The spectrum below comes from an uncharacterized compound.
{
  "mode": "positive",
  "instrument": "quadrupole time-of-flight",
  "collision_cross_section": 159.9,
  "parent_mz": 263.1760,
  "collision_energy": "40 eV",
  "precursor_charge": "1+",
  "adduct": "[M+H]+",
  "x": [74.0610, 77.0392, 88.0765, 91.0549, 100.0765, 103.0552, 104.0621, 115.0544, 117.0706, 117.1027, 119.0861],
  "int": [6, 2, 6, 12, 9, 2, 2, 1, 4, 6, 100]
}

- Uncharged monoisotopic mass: 262.1681
- Any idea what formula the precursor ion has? C15H23N2O2+
- Which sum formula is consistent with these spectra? C15H22N2O2
- What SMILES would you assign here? Cc1ccc(C)c(CC(=O)N2CCOC(CN)C2)c1
